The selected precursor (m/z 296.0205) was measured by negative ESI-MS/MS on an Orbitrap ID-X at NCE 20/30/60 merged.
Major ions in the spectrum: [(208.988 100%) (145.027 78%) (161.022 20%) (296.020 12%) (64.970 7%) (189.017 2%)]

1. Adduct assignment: [M-H]-
2. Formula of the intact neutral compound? C10H10F3NO4S
3. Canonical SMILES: CN(CC(=O)O)S(=O)(=O)c1ccc(C(F)(F)F)cc1
